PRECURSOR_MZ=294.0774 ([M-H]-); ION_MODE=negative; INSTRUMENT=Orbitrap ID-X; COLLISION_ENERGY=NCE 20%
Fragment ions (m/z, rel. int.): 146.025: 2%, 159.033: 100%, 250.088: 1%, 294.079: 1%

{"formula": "C17H13NO4", "precursor_ion": "C17H12NO4-", "smiles": "O=C(O)C(Cc1ccccc1)N1C(=O)c2ccccc2C1=O"}
